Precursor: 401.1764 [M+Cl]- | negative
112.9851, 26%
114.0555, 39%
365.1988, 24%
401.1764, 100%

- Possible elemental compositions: C18H27FN4O3 (+0.8 ppm), C11H27FN10OS (-1.1 ppm), C15H32Cl2N6 (+1.2 ppm), C17H32ClFN2O3 (-4.2 ppm), C13H27F5N4O2 (+4.3 ppm); 19 CHNOPSFCl formulas within 5 ppm
- Deduce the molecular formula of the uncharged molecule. C18H27FN4O3
- Which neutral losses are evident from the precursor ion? ClH (hydrogen chloride) to 365.1988
- Which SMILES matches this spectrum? CC(=O)N1CCCN(c2ccc(F)cc2NC(=O)NC(C)(C)CO)CC1
- MS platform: Orbitrap ID-X
- CE: 20% (normalized)
